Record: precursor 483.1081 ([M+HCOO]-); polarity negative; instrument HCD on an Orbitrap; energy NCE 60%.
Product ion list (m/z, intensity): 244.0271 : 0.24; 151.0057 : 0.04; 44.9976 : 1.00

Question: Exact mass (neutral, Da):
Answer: 438.1095
Question: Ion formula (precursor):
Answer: C23H20ClN4O6-
Question: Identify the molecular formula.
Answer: C22H19ClN4O4
Question: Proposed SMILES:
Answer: COc1cc(CNc2ccc(Cl)c(-c3nc4ncccc4o3)c2)ccc1OCC(N)=O
